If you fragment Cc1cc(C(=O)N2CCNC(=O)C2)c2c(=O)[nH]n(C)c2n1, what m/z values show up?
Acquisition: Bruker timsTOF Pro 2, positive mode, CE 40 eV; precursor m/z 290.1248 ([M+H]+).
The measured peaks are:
162.0671[1.00] <C8H8N3O+>;189.0779[0.76] <C9H9N4O+>;134.0721[0.64] <C7H8N3+>;190.0642[0.57] <C9H8N3O2+>;233.1044[0.50] <C11H13N4O2+>
107.0613[0.37];106.0537[0.25];105.0457[0.12];133.0421[0.04] <C7H5N2O+>;102.0562[0.04]
174.0542[0.03];133.0642[0.03]
